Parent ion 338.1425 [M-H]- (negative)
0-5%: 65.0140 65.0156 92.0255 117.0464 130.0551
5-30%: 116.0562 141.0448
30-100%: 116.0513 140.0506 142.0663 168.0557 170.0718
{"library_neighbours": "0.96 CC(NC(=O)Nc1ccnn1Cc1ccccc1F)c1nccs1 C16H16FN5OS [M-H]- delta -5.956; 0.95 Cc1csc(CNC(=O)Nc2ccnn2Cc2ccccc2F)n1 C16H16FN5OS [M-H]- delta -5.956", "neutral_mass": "339.1495", "candidate_formulas": "C18H18FN5O (+0.7 ppm), C13H18F5N5 (+4.5 ppm), C13H24F2N3O3P (-7.5 ppm); 43 CHNOPSFCl formulas within 10 ppm", "formula": "C18H18FN5O", "precursor_ion": "C18H17FN5O-", "fragments": "170.0718 C10H8N3-, 168.0557 C10H6N3-, 142.0663 C10H8N-, 140.0506 C10H6N-", "smiles": "c1(NC(=O)NCc2ncccc2C)ccnn1Cc1ccccc1F", "instrument": "Bruker timsTOF Pro 2", "collision_energy": "60 eV", "ccs": "182.9"}
